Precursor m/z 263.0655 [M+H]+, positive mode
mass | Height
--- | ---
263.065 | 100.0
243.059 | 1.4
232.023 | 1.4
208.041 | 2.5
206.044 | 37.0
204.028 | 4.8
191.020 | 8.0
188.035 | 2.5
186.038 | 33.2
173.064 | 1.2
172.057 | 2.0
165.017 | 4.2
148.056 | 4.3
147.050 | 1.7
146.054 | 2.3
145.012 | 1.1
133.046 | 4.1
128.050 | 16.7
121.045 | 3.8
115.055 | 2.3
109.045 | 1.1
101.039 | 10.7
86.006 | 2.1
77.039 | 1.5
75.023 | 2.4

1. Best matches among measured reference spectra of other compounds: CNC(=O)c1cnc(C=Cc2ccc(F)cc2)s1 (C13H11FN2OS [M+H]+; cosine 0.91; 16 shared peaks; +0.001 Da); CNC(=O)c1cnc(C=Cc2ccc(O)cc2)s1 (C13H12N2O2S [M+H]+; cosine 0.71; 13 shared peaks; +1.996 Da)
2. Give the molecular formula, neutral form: C13H11FN2OS
3. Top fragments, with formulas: 206.044 C11H9FNS+, 204.028 C11H7FNS+, 121.045 C8H6F+
4. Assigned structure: CNC(=O)c1cnc(C=Cc2ccccc2F)s1
5. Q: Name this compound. 2-[2-(2-fluorophenyl)ethenyl]-N-methyl-1,3-thiazole-5-carboxamide
6. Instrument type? Bruker timsTOF Pro 2
7. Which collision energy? 20/40/60 eV combined
8. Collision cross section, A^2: 160.2
